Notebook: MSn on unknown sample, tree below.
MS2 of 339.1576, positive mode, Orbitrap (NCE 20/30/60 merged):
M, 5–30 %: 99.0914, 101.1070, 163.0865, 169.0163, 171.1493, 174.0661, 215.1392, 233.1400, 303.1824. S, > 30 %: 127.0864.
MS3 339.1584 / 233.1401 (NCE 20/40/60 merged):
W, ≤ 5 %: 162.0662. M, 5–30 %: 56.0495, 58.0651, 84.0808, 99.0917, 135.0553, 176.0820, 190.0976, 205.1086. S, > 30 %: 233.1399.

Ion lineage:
C16H24ClN4O2+, minus C4H7ClO gives C12H17N4O+
{"adduct": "[M+H]+", "formula": "C16H23ClN4O2", "smiles": "Cc1c(Cl)cncc1NC(=O)N1CCCN(C(=O)C(C)C)CC1"}
